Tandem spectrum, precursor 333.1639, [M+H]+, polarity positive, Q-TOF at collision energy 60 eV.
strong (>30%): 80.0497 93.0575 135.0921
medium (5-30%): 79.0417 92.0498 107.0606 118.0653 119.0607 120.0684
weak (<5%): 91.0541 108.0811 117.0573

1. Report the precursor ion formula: C18H25N2O2S+
2. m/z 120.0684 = C7H8N2+
3. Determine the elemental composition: C18H24N2O2S
4. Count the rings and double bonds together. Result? 8
5. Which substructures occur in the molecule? sulfonamide, benzene ring, pyridine
6. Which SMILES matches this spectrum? CCN(Cc1ccncc1)S(=O)(=O)c1ccc(C(C)(C)C)cc1
7. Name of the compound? 4-tert-butyl-N-ethyl-N-[(pyridin-4-yl)methyl]benzene-1-sulfonamide
